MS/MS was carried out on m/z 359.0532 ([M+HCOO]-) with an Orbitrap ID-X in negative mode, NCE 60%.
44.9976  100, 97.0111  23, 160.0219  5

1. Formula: C16H14N2OS2
2. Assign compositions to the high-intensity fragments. 160.0219 C9H6NS-, 97.0111 C5H5S-
3. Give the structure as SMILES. Cc1ccc(C(=O)NCc2cncc(-c3cccs3)c2)s1
